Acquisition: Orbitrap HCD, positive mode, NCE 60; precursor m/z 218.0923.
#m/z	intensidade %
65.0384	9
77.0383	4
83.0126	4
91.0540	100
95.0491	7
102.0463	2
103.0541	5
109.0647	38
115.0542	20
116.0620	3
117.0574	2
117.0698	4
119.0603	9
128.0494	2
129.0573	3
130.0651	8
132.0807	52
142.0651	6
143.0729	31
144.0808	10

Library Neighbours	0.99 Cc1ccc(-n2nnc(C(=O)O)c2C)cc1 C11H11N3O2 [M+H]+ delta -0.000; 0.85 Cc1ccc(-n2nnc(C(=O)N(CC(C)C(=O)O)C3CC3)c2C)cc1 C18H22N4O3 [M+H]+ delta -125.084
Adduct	[M+H]+
Formula	C11H11N3O2
Fragments	91.0540 C7H7+; 77.0383 C6H5+
Diagnostic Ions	77.0383 = phenyl
Rdbe	8
Groups	carboxylic acid; benzene ring
Smiles	Cc1cccc(-n2nnc(C(=O)O)c2C)c1
